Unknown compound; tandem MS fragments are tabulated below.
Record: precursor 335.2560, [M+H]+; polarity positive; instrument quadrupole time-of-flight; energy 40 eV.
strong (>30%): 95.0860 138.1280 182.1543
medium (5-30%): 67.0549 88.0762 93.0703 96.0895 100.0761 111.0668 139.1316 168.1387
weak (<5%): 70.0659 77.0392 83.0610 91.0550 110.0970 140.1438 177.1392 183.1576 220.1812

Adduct [M+H]+ -> M = 335.2560 - 1.0073 = 334.2487 Da
14 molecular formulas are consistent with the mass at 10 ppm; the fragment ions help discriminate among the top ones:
C14H31FN6O2 -1.6 ppm, 86%
C17H30N6O +1.8 ppm, 94%
C15H35N4O2P -3.1 ppm, 86%
In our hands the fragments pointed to C17H30N6O: +1.8 ppm, RDBE 6.
Fragment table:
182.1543 C11H20NO+, loss of C6H11N5
168.1387 C10H18NO+, loss of C7H13N5
138.1280 C9H16N+, loss of C8H15N5O
111.0668 C4H7N4+, loss of C13H24N2O
100.0761 C5H10NO+, loss of C12H21N5; methylene-morpholinium
95.0860 C7H11+, loss of C10H20N6O
93.0703 C7H9+, loss of C10H22N6O
88.0762 C4H10NO+, loss of C13H21N5
67.0549 C5H7+, loss of C12H24N6O
Observed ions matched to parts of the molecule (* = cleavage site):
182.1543 *CC1(N2CCOCC2)CCCCC1
168.1387 *C1(N2CCOCC2)CCCCC1
138.1280 *C(C)NCC1(*)CCCCC1
111.0668 *c1nnnn1C1CC1
The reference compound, CC(NCC1(N2CCOCC2)CCCCC1)c1nnnn1C1CC1, has the formula C17H30N6O.
